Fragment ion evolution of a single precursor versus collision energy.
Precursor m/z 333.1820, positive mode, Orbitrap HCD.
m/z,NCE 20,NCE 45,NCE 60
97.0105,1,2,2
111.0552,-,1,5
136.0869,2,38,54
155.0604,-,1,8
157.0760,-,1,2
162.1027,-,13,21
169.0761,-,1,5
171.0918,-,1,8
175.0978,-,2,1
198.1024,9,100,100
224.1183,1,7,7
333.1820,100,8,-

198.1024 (C12H12N3+) becomes the base peak at high energy, while 333.1820 (C19H21N6+) holds that role at low energy.
- Precursor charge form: [M+H]+
- Peak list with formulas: 198.1024 C12H12N3+; 162.1027 C9H12N3+; 136.0869 C7H10N3+
- What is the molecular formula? C19H20N6
- Top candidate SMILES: Cc1ccnc(N2CCN(c3ccc(-c4ccccc4)nn3)CC2)n1
